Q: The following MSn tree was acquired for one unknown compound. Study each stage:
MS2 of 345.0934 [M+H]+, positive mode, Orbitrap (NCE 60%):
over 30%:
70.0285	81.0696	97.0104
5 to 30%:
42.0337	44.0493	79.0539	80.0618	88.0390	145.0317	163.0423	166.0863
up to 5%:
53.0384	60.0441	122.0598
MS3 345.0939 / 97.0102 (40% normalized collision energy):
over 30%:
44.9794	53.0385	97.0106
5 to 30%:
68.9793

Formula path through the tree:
C14H21N2O4S2+, minus C9H16N2O4S gives C5H5S+
1. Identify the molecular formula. C14H20N2O4S2
2. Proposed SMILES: O=C(NCc1cccs1)N1CCOC2(CCS(=O)(=O)CC2)C1
